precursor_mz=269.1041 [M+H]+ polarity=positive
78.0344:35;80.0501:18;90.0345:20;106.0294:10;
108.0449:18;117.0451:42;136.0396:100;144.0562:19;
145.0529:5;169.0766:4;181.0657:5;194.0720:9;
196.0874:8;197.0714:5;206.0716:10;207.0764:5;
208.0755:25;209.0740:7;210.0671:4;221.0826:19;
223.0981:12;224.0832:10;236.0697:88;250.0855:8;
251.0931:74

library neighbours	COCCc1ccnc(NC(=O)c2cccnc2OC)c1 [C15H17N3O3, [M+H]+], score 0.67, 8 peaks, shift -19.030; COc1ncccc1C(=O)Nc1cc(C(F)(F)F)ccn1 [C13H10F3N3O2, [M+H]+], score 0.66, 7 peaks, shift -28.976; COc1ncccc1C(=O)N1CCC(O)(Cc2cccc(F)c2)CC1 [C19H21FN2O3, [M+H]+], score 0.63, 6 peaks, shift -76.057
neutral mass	268.0960
formula	C14H12N4O2
fragments	251.0931 C14H11N4O+; 236.0697 C13H8N4O+; 136.0396 C7H6NO2+; 117.0451 C7H5N2+; 78.0344 C5H4N+
smiles	COc1ncccc1C(=O)Nc1cccc2[nH]cnc12
instrument	Bruker timsTOF Pro 2
collision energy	40 eV
ccs	160.0
